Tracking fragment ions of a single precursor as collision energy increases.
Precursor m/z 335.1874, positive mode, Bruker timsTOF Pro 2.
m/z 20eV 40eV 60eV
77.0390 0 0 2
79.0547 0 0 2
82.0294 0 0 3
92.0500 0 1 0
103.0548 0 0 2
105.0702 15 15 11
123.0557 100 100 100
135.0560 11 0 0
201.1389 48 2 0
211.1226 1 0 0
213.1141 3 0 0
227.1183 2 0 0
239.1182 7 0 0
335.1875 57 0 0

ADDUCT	[M+H]+
FRAGMENTS	135.0560 C7H7N2O+; 123.0557 C6H7N2O+; 105.0702 C8H9+
FORMULA	C20H22N4O
SMILES	Cc1cccc(CN(Cc2ccccn2)C(=O)c2cnn(C)c2C)c1
